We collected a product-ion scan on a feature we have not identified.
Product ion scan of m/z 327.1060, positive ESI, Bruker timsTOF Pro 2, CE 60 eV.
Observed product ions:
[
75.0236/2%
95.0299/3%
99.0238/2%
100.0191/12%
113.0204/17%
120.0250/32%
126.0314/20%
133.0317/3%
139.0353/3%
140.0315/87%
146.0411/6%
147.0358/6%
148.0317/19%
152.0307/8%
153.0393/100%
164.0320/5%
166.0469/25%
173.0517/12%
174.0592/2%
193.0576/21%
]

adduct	[M+H]+
neutral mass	326.0979
precursor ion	C17H13F2N4O+
fragments	193.0576 C10H7F2N2+; 164.0320 C9H4F2N+; 113.0204 C6H3F2+
formula	C17H12F2N4O
rdbe	13
groups	nitrile, benzene ring, pyridine, pyrazole, aryl fluoride
name	1-{[1-(2,6-difluorophenyl)-1H-pyrazol-3-yl]methyl}-4-methyl-2-oxo-1,2-dihydropyridine-3-carbonitrile
smiles	c1cc(F)c(-n2ccc(Cn3ccc(C)c(C#N)c3=O)n2)c(F)c1
